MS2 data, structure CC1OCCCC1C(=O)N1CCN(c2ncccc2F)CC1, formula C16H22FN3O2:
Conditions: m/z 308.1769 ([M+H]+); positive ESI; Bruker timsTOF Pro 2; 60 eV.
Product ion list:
96.025: 26, 112.056: 18, 113.052: 15, 119.061: 12, 137.052: 11, 139.067: 100, 165.083: 6, 166.078: 6
